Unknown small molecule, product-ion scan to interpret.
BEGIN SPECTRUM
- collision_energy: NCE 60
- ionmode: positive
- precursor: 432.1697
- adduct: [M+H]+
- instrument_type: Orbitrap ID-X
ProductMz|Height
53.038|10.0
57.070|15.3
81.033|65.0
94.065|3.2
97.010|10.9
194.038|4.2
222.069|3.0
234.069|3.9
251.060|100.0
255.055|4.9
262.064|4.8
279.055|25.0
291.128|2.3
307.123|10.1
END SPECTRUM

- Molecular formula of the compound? C20H25N5O4S
- Please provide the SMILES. Cn1c(=O)c2c(SCC(=O)NCc3ccco3)nc(CC(C)(C)C)nc2n(C)c1=O
